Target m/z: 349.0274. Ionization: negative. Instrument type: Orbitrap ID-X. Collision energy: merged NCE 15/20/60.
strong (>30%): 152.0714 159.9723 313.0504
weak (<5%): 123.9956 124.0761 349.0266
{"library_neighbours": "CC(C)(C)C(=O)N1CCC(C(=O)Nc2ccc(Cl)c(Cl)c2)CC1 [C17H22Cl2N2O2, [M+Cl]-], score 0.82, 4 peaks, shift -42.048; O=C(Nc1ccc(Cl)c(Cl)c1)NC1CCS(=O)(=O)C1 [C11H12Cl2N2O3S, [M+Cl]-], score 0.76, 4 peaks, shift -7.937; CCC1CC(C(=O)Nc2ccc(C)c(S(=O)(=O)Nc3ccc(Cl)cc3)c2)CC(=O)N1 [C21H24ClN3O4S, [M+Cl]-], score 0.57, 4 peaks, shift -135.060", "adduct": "[M+Cl]-", "candidate_formulas": "C20H10O4 (+0.3 ppm), C8H10F4N6OS (+2.2 ppm), C14H16Cl2N2O2 (-2.8 ppm), C10H16FO8P (+4.2 ppm); 41 CHNOPSFCl formulas within 5 ppm", "formula": "C14H16Cl2N2O2", "precursor_ion": "C14H16Cl3N2O2-", "rdbe": "7", "smiles": "NC(=O)C1CCCCC1C(=O)Nc1ccc(Cl)c(Cl)c1", "name": "Lu AF21934"}
